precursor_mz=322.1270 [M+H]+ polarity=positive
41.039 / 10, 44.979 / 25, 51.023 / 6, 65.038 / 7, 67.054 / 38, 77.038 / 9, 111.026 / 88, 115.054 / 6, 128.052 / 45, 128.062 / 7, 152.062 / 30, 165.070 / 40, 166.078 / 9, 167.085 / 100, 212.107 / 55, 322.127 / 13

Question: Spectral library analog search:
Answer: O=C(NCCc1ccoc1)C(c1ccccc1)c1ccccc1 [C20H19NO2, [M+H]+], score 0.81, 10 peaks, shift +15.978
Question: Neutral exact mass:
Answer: 321.1187
Question: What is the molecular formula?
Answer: C20H19NOS
Question: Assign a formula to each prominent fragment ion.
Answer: 212.107 C14H14NO+, 167.085 C13H11+, 111.026 C6H7S+
Question: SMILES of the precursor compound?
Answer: O=C(Cc1ccc(-c2ccccc2)cc1)NCCc1cccs1
Question: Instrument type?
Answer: Orbitrap ID-X, MSn scans merged into one pseudo-MS2
Question: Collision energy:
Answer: stepped or merged NCE 20/30/40/60
